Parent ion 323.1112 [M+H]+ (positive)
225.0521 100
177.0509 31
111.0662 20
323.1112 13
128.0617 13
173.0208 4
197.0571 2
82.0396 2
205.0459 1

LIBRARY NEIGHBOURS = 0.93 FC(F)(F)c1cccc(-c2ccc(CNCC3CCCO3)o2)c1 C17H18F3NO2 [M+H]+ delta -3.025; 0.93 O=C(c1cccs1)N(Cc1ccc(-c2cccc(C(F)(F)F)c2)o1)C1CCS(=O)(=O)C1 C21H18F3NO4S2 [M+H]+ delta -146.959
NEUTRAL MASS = 322.1041
CANDIDATE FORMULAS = C15H13F3N4O (-0.7 ppm), C15H21F3S2 (+0.8 ppm), C17H17ClF2N2 (-2.8 ppm), C16H18O7 (-4.1 ppm), C10H22ClF2N2O3P (+4.5 ppm); 33 CHNOPSFCl formulas within 5 ppm
FORMULA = C15H13F3N4O
PRECURSOR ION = C15H14F3N4O+
SMILES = Cc1nc(NCc2ccc(-c3cccc(C(F)(F)F)c3)o2)n[nH]1
INSTRUMENT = Orbitrap ID-X
COLLISION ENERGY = merged NCE 15/20/60
